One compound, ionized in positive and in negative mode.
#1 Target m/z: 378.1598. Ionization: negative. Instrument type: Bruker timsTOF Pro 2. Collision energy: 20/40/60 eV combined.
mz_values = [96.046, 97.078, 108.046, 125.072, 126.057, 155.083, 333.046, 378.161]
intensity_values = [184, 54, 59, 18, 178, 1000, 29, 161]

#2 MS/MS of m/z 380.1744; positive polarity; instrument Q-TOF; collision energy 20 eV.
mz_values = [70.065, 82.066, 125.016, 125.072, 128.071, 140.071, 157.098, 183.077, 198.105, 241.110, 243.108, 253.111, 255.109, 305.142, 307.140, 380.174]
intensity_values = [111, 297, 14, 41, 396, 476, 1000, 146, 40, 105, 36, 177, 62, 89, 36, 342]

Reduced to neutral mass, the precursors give 379.1671 from 378.1598 as [M-H]-; 379.1671 from 380.1744 as [M+H]+.
Question: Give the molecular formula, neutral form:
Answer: C19H26ClN3O3
Question: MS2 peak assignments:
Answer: from the [M+H]+ precursor, 253.111 C13H18ClN2O+, 157.098 C7H13N2O2+, 140.071 C7H10NO2+, 128.071 C6H10NO2+, 82.066 C5H8N+
Question: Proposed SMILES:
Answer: CC(C)C(CNC(=O)N1CCC2(CC1)NC(=O)CO2)c1ccc(Cl)cc1
